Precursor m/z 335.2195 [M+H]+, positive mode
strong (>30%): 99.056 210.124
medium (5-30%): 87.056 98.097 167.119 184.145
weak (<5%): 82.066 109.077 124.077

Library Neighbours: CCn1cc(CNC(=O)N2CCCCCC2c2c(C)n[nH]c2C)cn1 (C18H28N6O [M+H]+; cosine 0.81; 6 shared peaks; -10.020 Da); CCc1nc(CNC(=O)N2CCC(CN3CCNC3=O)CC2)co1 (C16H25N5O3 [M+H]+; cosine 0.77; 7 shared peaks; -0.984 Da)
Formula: C16H26N6O2
Precursor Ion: C16H27N6O2+
Name: N-[2-(1-methyl-1H-pyrazol-4-yl)ethyl]-4-[(2-oxoimidazolidin-1-yl)methyl]piperidine-1-carboxamide
Smiles: C1CC(CN2CCNC2=O)CCN1C(=O)NCCc1cnn(C)c1
Instrument: Bruker timsTOF Pro 2
Collision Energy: 40 eV
Ccs: 170.1
